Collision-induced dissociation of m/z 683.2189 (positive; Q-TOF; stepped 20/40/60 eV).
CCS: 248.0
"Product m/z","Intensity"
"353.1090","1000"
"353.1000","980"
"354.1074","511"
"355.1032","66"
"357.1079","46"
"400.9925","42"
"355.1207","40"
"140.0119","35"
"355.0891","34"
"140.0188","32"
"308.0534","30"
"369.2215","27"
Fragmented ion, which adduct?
[2M+Na]+
Based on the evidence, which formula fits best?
C16H18N4O2S
Precursor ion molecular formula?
C32H36N8NaO4S2+
Inferred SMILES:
CCNC(=O)CSc1nnc2cc(C)c3ccc(OC)cc3n12
